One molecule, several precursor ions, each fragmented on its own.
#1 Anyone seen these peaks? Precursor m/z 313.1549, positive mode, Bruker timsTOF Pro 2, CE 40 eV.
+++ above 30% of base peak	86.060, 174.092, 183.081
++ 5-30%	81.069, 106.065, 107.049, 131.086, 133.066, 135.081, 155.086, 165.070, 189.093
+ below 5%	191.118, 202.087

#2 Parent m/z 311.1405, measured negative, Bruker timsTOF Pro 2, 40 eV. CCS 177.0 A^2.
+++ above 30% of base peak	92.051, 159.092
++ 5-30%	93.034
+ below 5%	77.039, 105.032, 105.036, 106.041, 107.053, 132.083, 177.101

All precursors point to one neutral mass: 312.1476 from 313.1549 as [M+H]+, 312.1478 from 311.1405 as [M-H]-.
Formula	C18H20N2O3
Fragments	from the [M+H]+ precursor, 183.081 C13H11O+; 174.092 C11H12NO+; 165.070 C13H9+; 106.065 C7H8N+; 86.060 C4H8NO+
Smiles	NC(=O)CCCNC(=O)C(Oc1ccccc1)c1ccccc1
Name	4-(2-phenoxy-2-phenylacetamido)butanamide
